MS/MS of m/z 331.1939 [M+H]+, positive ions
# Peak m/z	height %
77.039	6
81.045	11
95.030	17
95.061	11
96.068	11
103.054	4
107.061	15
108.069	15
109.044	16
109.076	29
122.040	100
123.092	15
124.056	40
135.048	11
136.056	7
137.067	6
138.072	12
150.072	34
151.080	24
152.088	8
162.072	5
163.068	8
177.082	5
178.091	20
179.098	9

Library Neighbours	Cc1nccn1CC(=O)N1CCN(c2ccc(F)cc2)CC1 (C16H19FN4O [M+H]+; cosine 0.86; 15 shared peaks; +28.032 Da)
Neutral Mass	330.1856
Formula	C18H23FN4O
Fragments	151.080 C9H10FN+; 150.072 C9H9FN+; 124.056 C7H7FN+; 122.040 C7H5FN+; 109.076 C6H9N2+
Groups	amide, aniline nitrogen, benzene ring, piperazine, imidazole, aryl fluoride
Smiles	CC(C)c1nccn1CC(=O)N1CCN(c2ccccc2F)CC1
Instrument	Bruker timsTOF Pro 2
Collision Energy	60 eV
Ccs	183.0
